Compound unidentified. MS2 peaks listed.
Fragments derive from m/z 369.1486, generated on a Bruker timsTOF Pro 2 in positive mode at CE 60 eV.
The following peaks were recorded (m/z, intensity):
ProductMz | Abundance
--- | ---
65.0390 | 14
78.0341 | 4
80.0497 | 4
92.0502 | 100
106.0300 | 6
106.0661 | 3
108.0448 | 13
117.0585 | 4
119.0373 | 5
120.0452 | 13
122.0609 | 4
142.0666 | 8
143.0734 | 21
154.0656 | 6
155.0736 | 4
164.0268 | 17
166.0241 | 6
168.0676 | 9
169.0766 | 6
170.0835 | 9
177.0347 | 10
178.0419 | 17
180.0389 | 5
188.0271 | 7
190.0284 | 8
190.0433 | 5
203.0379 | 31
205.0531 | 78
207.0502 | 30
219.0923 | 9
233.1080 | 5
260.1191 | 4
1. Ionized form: [M+H]+
2. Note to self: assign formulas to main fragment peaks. 205.0531 C11H10ClN2+, 203.0379 C11H8ClN2+, 178.0419 C10H9ClN+, 143.0734 C10H9N+, 92.0502 C6H6N+
3. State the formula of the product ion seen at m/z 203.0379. C11H8ClN2+
4. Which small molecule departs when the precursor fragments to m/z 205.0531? C9H12N2O
5. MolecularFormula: C20H21ClN4O
6. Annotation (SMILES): CN(C)Cc1ccc(C(=O)N2CCn3c(cc4c(Cl)cccc43)C2)cn1
